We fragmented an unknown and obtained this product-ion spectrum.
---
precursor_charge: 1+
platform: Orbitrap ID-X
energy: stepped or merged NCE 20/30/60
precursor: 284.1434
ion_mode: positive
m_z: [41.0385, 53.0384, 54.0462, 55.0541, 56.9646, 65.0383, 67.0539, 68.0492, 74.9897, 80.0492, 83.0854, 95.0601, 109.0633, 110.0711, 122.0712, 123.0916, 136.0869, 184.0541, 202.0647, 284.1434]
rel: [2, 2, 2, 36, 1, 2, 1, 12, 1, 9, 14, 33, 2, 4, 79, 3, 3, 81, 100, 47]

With [M+H]+ as the ion type, we get M = 284.1434 - 1.0073 = 283.1361.
Candidate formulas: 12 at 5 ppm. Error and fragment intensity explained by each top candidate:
C21H17N +0.1 ppm, 46%
C11H15F2N7 +1.5 ppm, 78%
C13H21N3O2S +2.4 ppm, 100%
C12H23ClFNO3 +3.8 ppm, 61%
C11H23FNO4P +4.4 ppm, 65%
Evidence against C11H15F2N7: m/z 184.0541 is matched only by C7H10N3OS+ from C13H21N3O2S.
Scoring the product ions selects C13H21N3O2S (mass error +2.4 ppm, RDBE 5).
Interpretation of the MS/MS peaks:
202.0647 C7H12N3O2S+, loss of C6H10
184.0541 C7H10N3OS+, loss of C6H12O
122.0712 C6H8N3+, loss of C7H14O2S
83.0854 C6H11+, loss of C7H11N3O2S
55.0541 C4H7+, loss of C9H15N3O2S
Substructure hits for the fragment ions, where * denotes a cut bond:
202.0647 *S(=O)(=O)CCn1cc(C2CC2)nn1
122.0712 *Cn1cc(C2CC2)nn1
83.0854 *C1CCCCC1
So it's O=S(=O)(CCn1cc(C2CC2)nn1)C1CCCCC1, which fits C13H21N3O2S.
